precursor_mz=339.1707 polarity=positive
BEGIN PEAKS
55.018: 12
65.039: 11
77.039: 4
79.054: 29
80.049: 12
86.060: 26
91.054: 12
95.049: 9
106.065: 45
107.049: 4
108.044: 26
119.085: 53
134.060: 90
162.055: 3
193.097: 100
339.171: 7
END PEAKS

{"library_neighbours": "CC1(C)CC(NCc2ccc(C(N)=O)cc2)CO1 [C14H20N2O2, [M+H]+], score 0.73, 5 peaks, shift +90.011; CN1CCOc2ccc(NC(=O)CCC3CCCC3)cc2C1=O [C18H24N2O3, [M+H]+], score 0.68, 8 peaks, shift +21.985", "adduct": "[M+H]+", "neutral_mass": "338.1630", "formula": "C20H22N2O3", "smiles": "c12ccccc1N(C(=O)Cc1cc(C)ccc1C)CC(C(=O)NC)O2", "instrument": "Orbitrap ID-X, MSn scans merged into one pseudo-MS2", "collision_energy": "merged NCE 15/20/40/60"}
